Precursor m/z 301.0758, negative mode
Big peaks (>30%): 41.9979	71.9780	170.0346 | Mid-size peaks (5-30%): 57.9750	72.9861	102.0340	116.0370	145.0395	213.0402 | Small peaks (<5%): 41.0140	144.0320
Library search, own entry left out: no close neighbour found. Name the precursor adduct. [M-H]-. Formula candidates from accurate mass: C12H16FN2O4P (-0.3 ppm), C13H16ClFN2O3 (-0.9 ppm), C14H14N4O2S (-2.2 ppm), C10H17ClF2N2O4 (-4.7 ppm); 23 CHNOPSFCl formulas within 5 ppm. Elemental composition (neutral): C14H14N4O2S. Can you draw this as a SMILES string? CCCCSc1nc(=O)c2nc3ccccc3c(=O)n2[nH]1. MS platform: Orbitrap ID-X. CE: NCE 60.
